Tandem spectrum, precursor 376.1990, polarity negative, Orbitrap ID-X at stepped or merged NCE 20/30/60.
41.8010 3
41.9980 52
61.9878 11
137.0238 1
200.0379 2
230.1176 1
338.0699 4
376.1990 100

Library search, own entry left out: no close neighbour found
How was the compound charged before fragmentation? [M-H]-
Monoisotopic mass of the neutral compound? 377.2063
What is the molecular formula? C18H27N5O4
Give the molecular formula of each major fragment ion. 41.9980 CNO-
What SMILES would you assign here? O=C(C1CCN(C(=O)N2CCCC2)CC1)N1CCC(c2n[nH]c(=O)o2)CC1
